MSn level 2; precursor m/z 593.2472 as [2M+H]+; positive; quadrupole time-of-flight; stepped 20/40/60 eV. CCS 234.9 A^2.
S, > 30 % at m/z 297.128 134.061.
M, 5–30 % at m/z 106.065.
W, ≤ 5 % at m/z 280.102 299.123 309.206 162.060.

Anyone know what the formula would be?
C14H20N2O3S
Fragmentation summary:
134.061 C8H8NO+; 106.065 C7H8N+
Please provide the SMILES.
CC1CCS(=O)(=O)CCN1Cc1ccc(C(N)=O)cc1
Record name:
4-[(5-methyl-1,1-dioxo-1lambda6,4-thiazepan-4-yl)methyl]benzamide
